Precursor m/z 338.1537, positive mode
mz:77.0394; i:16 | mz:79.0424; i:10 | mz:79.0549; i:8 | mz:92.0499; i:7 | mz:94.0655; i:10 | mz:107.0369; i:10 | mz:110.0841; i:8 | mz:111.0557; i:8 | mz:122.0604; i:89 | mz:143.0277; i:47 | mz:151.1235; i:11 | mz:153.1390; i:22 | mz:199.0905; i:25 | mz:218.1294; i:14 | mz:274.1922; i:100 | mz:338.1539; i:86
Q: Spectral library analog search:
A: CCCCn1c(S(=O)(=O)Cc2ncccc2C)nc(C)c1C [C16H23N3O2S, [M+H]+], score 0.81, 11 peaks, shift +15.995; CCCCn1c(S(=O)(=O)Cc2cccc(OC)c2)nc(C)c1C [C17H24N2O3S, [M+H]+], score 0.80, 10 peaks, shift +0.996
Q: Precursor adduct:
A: [M+H]+
Q: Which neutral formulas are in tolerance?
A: C16H20F5NO (-0.2 ppm), C16H23N3O3S (+1.2 ppm), C13H21F6NO2 (-3.6 ppm), C15H26Cl2FN3 (-7.0 ppm), C10H23ClF3N5O2 (-8.3 ppm); 46 CHNOPSFCl formulas within 10 ppm
Q: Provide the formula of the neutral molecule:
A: C16H23N3O3S
Q: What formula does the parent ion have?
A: C16H24N3O3S+
Q: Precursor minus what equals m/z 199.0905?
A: C7H9NO2
Q: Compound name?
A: 2-{[(1-butyl-4,5-dimethyl-1H-imidazol-2-yl)sulfonyl]methyl}-6-methoxypyridine
Q: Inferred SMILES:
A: CCCCn1c(S(=O)(=O)Cc2cccc(OC)n2)nc(C)c1C
Q: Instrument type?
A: Bruker timsTOF Pro 2
Q: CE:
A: stepped 20/40/60 eV
Q: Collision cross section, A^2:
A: 175.8
